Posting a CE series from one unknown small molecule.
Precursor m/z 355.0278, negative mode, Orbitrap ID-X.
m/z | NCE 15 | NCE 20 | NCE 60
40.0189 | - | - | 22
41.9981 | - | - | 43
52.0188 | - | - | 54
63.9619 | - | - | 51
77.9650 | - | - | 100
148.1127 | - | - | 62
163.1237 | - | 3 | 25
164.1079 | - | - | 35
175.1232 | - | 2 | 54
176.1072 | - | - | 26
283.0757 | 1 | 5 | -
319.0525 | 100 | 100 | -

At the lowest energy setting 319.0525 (C12H16ClN2O4S-) is the base peak; at the highest, 77.9650 (NO2S-) is.
{"adduct": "[M+Cl]-", "formula": "C12H17ClN2O4S", "smiles": "CCC1CCCN(C(=O)c2cc(S(N)(=O)=O)oc2Cl)C1"}
